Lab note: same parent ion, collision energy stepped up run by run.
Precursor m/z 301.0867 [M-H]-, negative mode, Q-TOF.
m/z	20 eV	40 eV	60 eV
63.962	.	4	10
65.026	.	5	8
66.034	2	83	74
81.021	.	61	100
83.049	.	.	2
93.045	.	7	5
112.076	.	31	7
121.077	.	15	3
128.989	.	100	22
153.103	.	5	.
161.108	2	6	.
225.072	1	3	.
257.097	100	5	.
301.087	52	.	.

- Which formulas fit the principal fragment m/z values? 257.097 C11H17N2O3S-; 128.989 C4H3NO2S-; 112.076 C6H10NO-; 66.034 C4H4N-; 63.962 O2S-
- Molecular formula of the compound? C12H18N2O5S
- Deduced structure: COCCC1(CNS(=O)(=O)c2c[nH]c(C(=O)O)c2)CC1
